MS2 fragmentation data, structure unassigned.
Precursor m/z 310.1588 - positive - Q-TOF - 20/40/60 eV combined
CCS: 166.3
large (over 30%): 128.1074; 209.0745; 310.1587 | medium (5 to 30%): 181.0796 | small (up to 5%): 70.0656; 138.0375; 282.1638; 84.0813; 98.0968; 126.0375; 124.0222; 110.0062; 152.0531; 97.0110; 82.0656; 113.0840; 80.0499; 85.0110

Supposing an [M+H]+ ion, M works out to 310.1588 - 1.0073 = 309.1515 Da.
Even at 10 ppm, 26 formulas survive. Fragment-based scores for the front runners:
C15H23N3O2S +1.4 ppm, 100%
C14H25ClFNO3 +2.7 ppm, 90%
C8H20FN9OS +6.4 ppm, 98%
With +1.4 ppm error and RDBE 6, C15H23N3O2S fits the fragments better than the alternatives.
Consistent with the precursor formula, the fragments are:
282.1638 C14H24N3OS+, loss of carbon monoxide (CO)
209.0745 C10H13N2OS+, loss of C5H11NO
181.0796 C9H13N2S+, loss of C6H11NO2
138.0375 C7H8NS+, loss of C8H16N2O2
128.1074 C7H14NO+, loss of C8H10N2OS
84.0813 C5H10N+, loss of C10H14N2O2S
70.0656 C4H8N+, loss of C11H16N2O2S
Give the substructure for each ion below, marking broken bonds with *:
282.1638 *CN(CCN1CCOC(C)C1)CCN(*)c1cccs1
209.0745 *CCN1CCN(c2cccs2)C(=O)C1
128.1074 *CCN1CCOC(C)C1
Everything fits 4-[2-(2-methylmorpholin-4-yl)ethyl]-1-(thiophen-2-yl)piperazin-2-one, C15H23N3O2S, SMILES CC1CN(CCN2CCN(c3cccs3)C(=O)C2)CCO1.
